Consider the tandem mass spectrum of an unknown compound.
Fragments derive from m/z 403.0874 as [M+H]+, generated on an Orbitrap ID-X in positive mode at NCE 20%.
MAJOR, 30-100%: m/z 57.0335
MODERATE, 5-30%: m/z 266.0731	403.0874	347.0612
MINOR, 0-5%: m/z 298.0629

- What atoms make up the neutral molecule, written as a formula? C20H19ClN2O3S
- Structure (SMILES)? CCC(=O)c1cc(-c2ccc(Cl)cc2)n(-c2ccc(S(N)(=O)=O)cc2)c1C
